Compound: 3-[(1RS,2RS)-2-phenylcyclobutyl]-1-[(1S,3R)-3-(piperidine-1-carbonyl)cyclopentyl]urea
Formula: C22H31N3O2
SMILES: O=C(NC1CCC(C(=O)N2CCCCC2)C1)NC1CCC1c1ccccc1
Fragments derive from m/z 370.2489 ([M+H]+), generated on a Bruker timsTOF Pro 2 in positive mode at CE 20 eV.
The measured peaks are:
# > 30 %
223.1445
# 5–30 %
148.1123 / 197.1651
# ≤ 5 %
131.0858 / 180.1388
Ion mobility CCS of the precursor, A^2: 194.9
